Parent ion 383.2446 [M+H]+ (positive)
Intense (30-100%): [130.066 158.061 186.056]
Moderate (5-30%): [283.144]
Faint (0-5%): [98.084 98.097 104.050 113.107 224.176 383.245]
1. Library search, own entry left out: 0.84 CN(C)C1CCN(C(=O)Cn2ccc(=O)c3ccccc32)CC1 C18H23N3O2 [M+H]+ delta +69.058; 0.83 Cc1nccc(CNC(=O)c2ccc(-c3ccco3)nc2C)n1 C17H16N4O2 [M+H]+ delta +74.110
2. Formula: C22H30N4O2
3. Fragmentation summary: 283.144 C17H19N2O2+, 186.056 C11H8NO2+, 158.061 C10H8NO+, 130.066 C9H8N+
4. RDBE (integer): 10
5. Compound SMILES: Cc1nc(-c2ccccc2)oc1C(=O)N1CCC(CN2CCN(C)CC2)CC1
6. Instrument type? Bruker timsTOF Pro 2
7. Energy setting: 40 eV
8. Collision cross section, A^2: 191.3
